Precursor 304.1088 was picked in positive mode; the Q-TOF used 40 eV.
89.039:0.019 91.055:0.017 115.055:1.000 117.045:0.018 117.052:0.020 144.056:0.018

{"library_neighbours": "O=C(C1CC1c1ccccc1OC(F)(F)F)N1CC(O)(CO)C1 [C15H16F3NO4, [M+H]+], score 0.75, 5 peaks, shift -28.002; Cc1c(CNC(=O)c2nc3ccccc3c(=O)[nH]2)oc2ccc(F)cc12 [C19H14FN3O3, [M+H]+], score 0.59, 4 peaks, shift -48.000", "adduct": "[M+H]+", "formula": "C18H13N3O2", "groups": "ester; benzene ring; pyridine; pyrazole; alkyne", "smiles": "c1ccc(C#CCOC(=O)c2cccc(-n3cccn3)n2)cc1"}
